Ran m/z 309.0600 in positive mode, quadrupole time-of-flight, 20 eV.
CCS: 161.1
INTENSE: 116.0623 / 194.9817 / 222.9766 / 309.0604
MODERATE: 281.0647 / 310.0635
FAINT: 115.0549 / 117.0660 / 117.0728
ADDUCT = [M+H]+
NEUTRAL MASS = 308.0524
PRECURSOR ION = C14H18BrN2O+
FRAGMENTS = 281.0647 C13H18BrN2+, 222.9766 C10H8BrO+, 194.9817 C9H8Br+, 116.0623 C9H8+, 115.0549 C9H7+
NEUTRAL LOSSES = CO (carbon monoxide) to 281.0647
FORMULA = C14H17BrN2O
RDBE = 7
GROUPS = amide; primary amine; benzene ring; pyrrolidine; aryl bromide
NAME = 1-[1-(3-bromophenyl)cyclopropanecarbonyl]pyrrolidin-3-amine
SMILES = NC1CCN(C(=O)C2(c3cccc(Br)c3)CC2)C1
